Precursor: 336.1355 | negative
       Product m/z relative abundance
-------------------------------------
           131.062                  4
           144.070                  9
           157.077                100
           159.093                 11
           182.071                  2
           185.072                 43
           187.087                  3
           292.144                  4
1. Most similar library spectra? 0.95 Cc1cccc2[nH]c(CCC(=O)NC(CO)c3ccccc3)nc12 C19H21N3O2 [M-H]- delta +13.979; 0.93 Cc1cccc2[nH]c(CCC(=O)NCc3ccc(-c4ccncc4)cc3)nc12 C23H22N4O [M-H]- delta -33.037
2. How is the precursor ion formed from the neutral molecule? [M-H]-
3. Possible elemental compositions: C10H21FN7O3P (+0.1 ppm), C19H19N3O3 (+0.4 ppm), C12H25ClN5O2P (-2.0 ppm), C16H23ClF3NO (+2.2 ppm), C14H25FNO5P (-7.9 ppm); 51 CHNOPSFCl formulas within 10 ppm
4. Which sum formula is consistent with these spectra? C19H19N3O3
5. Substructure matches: carboxylic acid; amide; benzene ring; imidazole
6. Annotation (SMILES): Cc1cccc2[nH]c(CCC(=O)NCc3cccc(C(=O)O)c3)nc12
7. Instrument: Bruker timsTOF Pro 2
8. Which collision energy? 40 eV
9. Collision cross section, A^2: 174.9
